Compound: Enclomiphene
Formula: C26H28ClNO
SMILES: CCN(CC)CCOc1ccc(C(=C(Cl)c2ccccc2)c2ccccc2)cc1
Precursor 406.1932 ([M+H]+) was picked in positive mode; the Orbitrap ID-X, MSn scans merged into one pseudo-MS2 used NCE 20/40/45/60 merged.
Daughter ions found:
44.0494 / 341 C2H6N+
58.0650 / 437 C3H8N+
72.0806 / 375 C4H10N+
86.0961 / 51 C5H12N+
100.1118 / 999 C6H14N+
178.0777 / 44 C14H10+
241.1012 / 42 C19H13+
406.1932 / 655 C26H29ClNO+
